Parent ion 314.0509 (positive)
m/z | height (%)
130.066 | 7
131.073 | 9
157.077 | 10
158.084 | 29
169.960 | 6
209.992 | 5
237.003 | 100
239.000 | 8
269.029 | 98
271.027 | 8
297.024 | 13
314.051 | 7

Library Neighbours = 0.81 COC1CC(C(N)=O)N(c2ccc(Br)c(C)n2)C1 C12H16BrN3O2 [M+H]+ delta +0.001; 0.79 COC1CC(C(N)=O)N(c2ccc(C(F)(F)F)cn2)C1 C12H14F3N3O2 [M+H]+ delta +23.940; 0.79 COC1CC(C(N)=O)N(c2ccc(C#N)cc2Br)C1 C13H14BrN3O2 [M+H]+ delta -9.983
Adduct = [M+H]+
Neutral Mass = 313.0426
Formula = C12H16BrN3O2
Precursor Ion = C12H17BrN3O2+
Fragments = 297.024 C12H14BrN2O2+, 269.029 C11H14BrN2O+, 237.003 C10H10BrN2+, 209.992 C9H9BrN+, 169.960 C6H5BrN+, 158.084 C10H10N2+, 157.077 C10H9N2+
Rdbe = 6
Groups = amide; methoxy; pyridine; pyrrolidine; aryl bromide
Smiles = COC1CC(C(N)=O)N(c2cc(C)c(Br)cn2)C1
Instrument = Bruker timsTOF Pro 2
Collision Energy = 20/40/60 eV combined
Ccs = 159.9
